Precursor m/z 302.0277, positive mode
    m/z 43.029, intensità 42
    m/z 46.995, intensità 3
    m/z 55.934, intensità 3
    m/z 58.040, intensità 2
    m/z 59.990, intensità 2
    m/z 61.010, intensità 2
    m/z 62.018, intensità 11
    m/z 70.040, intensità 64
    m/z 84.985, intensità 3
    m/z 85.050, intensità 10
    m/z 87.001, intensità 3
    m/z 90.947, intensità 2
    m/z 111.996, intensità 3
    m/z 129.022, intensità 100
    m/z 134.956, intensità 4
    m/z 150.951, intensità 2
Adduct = [M+H]+
Formula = C10H9ClFN5OS
Class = Benzene and substituted derivatives / Anilides
Smiles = Nc1nc(SCC(=O)Nc2ccc(F)c(Cl)c2)n[nH]1
Instrument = Orbitrap ID-X
Collision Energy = NCE 60
